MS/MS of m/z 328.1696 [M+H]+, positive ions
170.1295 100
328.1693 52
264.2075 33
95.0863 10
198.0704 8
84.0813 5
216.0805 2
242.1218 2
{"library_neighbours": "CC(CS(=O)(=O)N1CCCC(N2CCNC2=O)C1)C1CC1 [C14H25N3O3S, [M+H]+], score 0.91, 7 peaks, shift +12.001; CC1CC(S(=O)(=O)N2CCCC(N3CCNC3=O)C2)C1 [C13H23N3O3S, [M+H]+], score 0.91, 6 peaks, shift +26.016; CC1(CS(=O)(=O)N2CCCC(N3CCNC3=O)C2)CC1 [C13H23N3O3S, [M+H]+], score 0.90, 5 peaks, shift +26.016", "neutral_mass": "327.1617", "formula": "C15H25N3O3S", "fragments": "198.0704 C8H12N3OS+; 170.1295 C8H16N3O+; 95.0863 C7H11+", "smiles": "O=C1NCCN1C1CCCN(S(=O)(=O)C2CC3CCCC32)C1", "instrument": "Bruker timsTOF Pro 2", "collision_energy": "20 eV", "ccs": "173.2"}
